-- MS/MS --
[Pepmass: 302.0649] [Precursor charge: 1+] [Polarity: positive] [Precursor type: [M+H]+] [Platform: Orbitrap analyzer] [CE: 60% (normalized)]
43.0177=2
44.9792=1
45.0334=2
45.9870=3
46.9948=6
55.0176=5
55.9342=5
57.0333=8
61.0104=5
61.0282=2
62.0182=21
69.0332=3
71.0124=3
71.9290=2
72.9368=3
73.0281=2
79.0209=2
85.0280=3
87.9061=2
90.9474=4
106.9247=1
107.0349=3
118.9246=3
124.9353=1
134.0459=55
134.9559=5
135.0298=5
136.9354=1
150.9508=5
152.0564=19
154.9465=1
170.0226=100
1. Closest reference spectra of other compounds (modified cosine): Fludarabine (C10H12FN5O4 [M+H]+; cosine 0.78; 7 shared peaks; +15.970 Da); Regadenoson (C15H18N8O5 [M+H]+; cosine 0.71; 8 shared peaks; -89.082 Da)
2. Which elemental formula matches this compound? C10H12ClN5O4
3. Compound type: Nucleosides, nucleotides, and analogues / Purine nucleosides
4. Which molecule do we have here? 2-Chloroadenosine
5. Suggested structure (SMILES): OC1C(CO)OC(n2cnc3c(N)nc(Cl)nc32)C1O
